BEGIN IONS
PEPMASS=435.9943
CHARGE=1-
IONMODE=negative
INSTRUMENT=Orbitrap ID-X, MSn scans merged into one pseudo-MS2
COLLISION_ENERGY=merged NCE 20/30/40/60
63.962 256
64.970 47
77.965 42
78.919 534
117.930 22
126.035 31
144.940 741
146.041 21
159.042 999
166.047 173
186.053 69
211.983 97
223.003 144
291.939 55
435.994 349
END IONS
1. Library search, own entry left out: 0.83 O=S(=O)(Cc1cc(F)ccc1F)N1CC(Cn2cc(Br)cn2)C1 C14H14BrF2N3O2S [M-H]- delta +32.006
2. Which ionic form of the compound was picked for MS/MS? [M-H]-
3. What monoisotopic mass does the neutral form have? 437.0020
4. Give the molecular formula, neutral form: C15H15BrF3N3O2S
5. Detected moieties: sulfonamide; benzene ring; pyrazole; trifluoromethyl; aryl bromide
6. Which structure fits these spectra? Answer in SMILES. O=S(=O)(Cc1ccc(C(F)(F)F)cc1)N1CC(Cn2cc(Br)cn2)C1
